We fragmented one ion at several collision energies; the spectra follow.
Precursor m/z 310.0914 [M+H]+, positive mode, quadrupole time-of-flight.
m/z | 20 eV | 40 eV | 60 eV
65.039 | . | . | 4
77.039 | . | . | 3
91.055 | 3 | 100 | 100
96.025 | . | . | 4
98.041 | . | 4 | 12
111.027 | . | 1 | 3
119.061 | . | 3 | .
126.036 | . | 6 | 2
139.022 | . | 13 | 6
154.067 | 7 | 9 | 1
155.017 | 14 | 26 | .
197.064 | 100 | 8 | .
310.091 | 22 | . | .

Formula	C15H16FNO3S
Smiles	c1(=O)ccc(F)cn1CCCS(=O)(=O)c1ccc(C)cc1
